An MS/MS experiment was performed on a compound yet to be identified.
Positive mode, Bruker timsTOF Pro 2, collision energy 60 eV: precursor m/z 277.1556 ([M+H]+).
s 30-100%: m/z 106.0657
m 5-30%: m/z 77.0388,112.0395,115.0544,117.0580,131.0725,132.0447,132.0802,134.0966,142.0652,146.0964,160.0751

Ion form [M+H]+; neutral M computed as 277.1556 - 1.0073 = 276.1483.
15 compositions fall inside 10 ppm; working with C15H20N2O3 (+3.4 ppm; RDBE 7).
Interpretation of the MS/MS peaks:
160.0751 C10H10NO+, loss of C5H11NO2
146.0964 C10H12N+, loss of C5H9NO3
134.0966 C9H12N+, loss of C6H9NO3
132.0802 C9H10N+, loss of C6H11NO3
132.0447 C8H6NO+, loss of C7H15NO2
117.0580 C8H7N+, loss of C7H14NO3
115.0544 C9H7+, loss of C6H14N2O3
106.0657 C7H8N+, loss of C8H13NO3
77.0388 C6H5+, loss of C9H16N2O3; phenyl
Here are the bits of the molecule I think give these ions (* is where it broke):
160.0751 *C(=O)N1CCCc2ccccc21
134.0966 *N1CCCc2ccccc21
132.0802 *N1CCCc2ccccc21
115.0544 *CCCc1ccccc1*
Output: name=2-methoxy-N-[3-oxo-3-(1,2,3,4-tetrahydroquinolin-1-yl)propyl]acetamide; formula=C15H20N2O3; smiles=COCC(=O)NCCC(=O)N1CCCc2ccccc21
